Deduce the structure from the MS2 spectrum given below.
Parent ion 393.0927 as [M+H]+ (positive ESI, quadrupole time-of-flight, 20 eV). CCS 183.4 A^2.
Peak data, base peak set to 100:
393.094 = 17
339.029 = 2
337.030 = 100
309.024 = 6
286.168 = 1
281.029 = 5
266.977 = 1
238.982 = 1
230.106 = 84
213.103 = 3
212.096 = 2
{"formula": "C17H21BrN4O2", "smiles": "CC1(C)CN(C(=O)c2cn(C(C)(C)C)nn2)c2ccc(Br)cc2O1"}
